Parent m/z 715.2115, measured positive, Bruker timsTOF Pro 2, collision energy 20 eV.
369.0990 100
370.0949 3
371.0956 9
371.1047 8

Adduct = [2M+Na]+
Neutral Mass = 346.1100
Formula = C16H18N4O3S
Fragments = 369.0990 C16H18N4NaO3S+
